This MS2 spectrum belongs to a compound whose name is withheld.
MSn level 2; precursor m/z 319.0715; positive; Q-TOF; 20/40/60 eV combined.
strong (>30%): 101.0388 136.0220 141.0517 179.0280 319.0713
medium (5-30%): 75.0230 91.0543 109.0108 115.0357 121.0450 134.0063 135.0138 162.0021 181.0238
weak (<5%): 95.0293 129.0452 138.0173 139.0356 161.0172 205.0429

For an [M+H]+ ion, the uncharged species has mass 319.0715 - 1.0073 = 318.0642 Da.
Taking C16H12F2N2OS from the 82 candidates at 10 ppm (+1.2 ppm error, RDBE 11).
Can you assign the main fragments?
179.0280 C8H7N2OS+, loss of C8H6F2
162.0021 C8H4NOS+, loss of C8H9F2N
141.0517 C8H7F2+, loss of C8H6N2OS
136.0220 C7H6NS+, loss of C9H7F2NO
135.0138 C7H5NS+, loss of C9H8F2NO
134.0063 C7H4NS+, loss of C9H9F2NO
121.0450 C8H6F+, loss of C8H7FN2OS
115.0357 C6H5F2+, loss of C10H8N2OS
101.0388 C8H5+, loss of C8H8F2N2OS
The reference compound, CC(NC(=O)c1ccc2ncsc2c1)c1cccc(F)c1F, has the formula C16H12F2N2OS.
